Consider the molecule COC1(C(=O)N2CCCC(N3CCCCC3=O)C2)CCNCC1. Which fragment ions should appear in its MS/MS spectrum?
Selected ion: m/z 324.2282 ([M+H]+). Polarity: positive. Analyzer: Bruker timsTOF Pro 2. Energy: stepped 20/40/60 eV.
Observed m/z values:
82.065 (2%)
84.081 (29%)
85.065 (10%)
96.081 (27%)
100.076 (3%)
110.060 (8%)
114.092 (7%)
183.150 (100%)
195.150 (44%)
292.201 (4%)
324.229 (34%)
